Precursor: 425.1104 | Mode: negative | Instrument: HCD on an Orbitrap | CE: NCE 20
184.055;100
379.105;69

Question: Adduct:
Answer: [M+HCOO]-
Question: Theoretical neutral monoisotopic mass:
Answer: 380.1119
Question: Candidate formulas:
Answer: C12H21F4N2O5P (-0.6 ppm), C17H18F2N4O2S (+0.9 ppm), C12H22ClN6O4P (-1.8 ppm), C14H25ClF3O4P (-2.4 ppm), C17H21N2O6P (-4.0 ppm); 73 CHNOPSFCl formulas within 5 ppm
Question: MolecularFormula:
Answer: C17H18F2N4O2S
Question: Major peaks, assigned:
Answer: 379.105 C17H17F2N4O2S-, 184.055 C7H10N3OS-
